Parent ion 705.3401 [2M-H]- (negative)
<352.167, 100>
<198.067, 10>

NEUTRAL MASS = 353.1739
FORMULA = C20H23N3O3
FRAGMENTS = 352.167 C20H22N3O3-; 198.067 C11H8N3O-
SMILES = O=C(NC1CCCCCCC1C(=O)O)c1ccc(-c2ccccn2)nc1
INSTRUMENT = Bruker timsTOF Pro 2
COLLISION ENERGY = 20/40/60 eV combined
CCS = 271.4
